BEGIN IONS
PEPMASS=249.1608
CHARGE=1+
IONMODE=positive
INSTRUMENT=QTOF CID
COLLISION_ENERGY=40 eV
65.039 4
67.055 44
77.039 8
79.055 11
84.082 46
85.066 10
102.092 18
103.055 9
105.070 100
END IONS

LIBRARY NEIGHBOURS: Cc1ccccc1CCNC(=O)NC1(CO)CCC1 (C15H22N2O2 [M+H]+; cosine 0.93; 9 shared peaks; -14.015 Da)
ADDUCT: [M+H]+
NEUTRAL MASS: 248.1525
CANDIDATE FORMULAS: C13H25ClO2 (-3.2 ppm), C14H20N2O2 (+4.2 ppm), C11H24N2O2S (-9.4 ppm); 7 CHNOPSFCl formulas within 10 ppm
FORMULA: C14H20N2O2
SMILES: O=C(NCCc1ccccc1)NC1(CO)CCC1
NAME: 3-[1-(hydroxymethyl)cyclobutyl]-1-(2-phenylethyl)urea
